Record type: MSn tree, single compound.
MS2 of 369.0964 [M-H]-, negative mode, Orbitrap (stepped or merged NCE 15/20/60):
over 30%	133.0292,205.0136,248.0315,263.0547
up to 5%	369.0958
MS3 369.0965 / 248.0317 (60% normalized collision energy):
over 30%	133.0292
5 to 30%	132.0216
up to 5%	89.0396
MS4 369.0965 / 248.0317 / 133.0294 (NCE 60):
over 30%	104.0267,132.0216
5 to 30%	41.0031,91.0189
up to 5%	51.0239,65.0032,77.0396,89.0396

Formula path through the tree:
C20H17O7-, minus C8H9O gives C12H8O6-, minus C4H3O4 gives C8H5O2-
- What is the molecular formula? C20H18O7
- Structure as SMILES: c1cc(C2=C(OC)C(=O)OC2(Cc2ccc(O)cc2)C(=O)OC)ccc1O
- Can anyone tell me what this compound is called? 2-O-methylbutyrolactone II
- Genus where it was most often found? Aspergillus
